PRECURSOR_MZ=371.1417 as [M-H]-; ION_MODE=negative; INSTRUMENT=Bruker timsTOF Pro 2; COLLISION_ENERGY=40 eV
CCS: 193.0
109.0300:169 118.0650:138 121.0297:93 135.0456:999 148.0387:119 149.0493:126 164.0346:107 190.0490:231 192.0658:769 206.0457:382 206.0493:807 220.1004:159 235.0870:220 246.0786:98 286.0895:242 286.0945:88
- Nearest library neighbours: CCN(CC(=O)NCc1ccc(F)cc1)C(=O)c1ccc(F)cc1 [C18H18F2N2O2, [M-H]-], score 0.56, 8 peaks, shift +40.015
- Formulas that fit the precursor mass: C20H21FN2O4 (+1.2 ppm), C17H21N6O2P (+7.0 ppm), C10H25ClN8O3S (+8.3 ppm); 98 CHNOPSFCl formulas within 10 ppm
- Based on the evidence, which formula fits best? C20H21FN2O4
- Formula, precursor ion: C20H20FN2O4-
- Name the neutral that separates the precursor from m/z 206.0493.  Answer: C10H13O2
- Canonical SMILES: CCN(CC(=O)NCc1ccc(F)cc1)C(=O)c1ccc2c(c1)OCCO2
